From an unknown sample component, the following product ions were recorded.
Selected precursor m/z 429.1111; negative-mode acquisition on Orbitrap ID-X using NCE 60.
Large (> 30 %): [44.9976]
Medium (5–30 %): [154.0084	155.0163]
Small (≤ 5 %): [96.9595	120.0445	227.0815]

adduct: [M+HCOO]-
formula: C20H20N2O4S
smiles: Cc1ccc(S(=O)(=O)N(C)c2ccc(C(=O)NCc3ccco3)cc2)cc1
